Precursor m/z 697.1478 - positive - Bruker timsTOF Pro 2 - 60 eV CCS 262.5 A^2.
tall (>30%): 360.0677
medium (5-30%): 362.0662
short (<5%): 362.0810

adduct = [2M+Na]+
formula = C16H16FNO4S
